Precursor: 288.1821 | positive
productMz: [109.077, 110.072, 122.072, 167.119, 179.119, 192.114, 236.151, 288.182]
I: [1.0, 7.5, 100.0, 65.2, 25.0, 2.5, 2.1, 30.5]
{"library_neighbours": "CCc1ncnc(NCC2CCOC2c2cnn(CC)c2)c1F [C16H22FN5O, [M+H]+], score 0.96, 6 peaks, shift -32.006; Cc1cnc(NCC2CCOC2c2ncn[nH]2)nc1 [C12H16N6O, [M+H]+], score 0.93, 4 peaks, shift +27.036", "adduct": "[M+H]+", "neutral_mass": "287.1746", "formula": "C15H21N5O", "groups": "pyrazole, pyrimidine", "smiles": "CCn1cc(C2OCCC2CNc2ccnc(C)n2)cn1", "instrument": "Bruker timsTOF Pro 2", "collision_energy": "20 eV", "ccs": "172.8"}
